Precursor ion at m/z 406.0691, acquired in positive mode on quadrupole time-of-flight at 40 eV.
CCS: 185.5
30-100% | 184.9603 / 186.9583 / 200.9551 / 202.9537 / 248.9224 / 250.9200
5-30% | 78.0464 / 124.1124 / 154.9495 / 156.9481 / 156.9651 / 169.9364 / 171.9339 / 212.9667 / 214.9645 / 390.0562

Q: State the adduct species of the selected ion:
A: [M+H]+
Q: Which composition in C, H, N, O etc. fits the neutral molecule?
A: C16H24BrNO4S
Q: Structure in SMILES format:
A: C1CN(S(=O)(=O)c2ccc(OC)c(Br)c2)CC(O)C1C(C)(C)C
Q: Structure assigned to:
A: 1-(3-bromo-4-methoxybenzenesulfonyl)-4-tert-butylpiperidin-3-ol
